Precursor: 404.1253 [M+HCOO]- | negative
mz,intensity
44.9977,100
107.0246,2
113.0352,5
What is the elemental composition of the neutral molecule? C21H17N3O3. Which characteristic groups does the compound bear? lactone; amide; benzene ring; pyrimidine. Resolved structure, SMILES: O=C(NCc1ncccn1)c1ccc2c(c1)CC(c1ccccc1)OC2=O. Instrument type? Orbitrap ID-X. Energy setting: NCE 60.
